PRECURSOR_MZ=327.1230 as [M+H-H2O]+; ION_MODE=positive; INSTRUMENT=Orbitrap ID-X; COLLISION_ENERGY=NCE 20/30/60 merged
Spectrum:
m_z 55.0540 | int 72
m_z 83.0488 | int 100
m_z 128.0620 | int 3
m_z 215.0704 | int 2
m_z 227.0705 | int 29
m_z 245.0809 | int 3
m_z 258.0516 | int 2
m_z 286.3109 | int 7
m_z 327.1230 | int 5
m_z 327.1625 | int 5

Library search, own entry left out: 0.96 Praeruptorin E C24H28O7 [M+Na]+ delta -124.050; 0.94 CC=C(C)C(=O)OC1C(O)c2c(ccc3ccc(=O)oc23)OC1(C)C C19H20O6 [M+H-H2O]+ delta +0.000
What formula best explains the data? C19H20O6
Index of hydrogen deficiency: 10
Based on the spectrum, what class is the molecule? Phenylpropanoids and polyketides > Coumarins and derivatives > Pyranocoumarins
Molecular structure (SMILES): CC=C(C)C(=O)OC1c2c(ccc3ccc(=O)oc23)OC(C)(C)C1O
Name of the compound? Qianhucoumarin A
